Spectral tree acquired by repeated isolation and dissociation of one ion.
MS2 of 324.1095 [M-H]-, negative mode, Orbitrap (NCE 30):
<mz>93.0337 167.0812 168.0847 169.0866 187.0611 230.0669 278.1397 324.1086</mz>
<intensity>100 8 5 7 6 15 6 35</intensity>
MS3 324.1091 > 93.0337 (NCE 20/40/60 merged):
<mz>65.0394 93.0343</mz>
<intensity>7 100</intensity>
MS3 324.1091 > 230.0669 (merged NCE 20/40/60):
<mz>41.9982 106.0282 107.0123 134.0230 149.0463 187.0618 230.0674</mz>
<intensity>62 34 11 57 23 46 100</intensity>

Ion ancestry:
C16H14N5O3- -(C10H9N5O2)-> C6H5O-
C16H14N5O3- -(C6H6O)-> C10H8N5O2-
{"formula": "C16H15N5O3", "smiles": "O=C(c1[nH]nc2c(=O)n(C)cnc12)N1CC(Oc2ccccc2)C1"}
